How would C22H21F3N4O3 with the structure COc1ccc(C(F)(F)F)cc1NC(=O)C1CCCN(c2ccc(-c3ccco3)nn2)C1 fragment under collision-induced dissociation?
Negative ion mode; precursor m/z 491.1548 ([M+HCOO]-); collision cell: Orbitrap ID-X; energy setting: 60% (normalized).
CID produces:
strong (>30%): 175.0240 186.0662 202.0112 240.0631
medium (5-30%): 186.0163
weak (<5%): 159.0556 160.0506 190.0475
